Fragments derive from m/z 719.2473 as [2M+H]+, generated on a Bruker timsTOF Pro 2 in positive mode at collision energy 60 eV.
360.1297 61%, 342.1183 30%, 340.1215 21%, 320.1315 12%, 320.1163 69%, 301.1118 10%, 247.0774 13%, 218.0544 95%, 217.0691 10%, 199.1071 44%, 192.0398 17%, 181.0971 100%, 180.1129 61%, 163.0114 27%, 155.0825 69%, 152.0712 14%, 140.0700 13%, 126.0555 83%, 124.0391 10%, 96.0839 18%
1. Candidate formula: C14H16F3N5O3
2. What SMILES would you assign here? CNC(=O)C1CC(=O)N(C2CN(C(=O)c3nc[nH]c3C(F)(F)F)C2)C1
